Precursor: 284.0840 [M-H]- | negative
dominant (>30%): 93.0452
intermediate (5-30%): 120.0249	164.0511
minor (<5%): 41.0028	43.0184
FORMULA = C15H12FN3O2
RDBE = 11
SMILES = O=C(Nc1cccnc1)C1CC(c2ccc(F)cc2)=NO1
INSTRUMENT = Orbitrap ID-X
COLLISION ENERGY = NCE 30
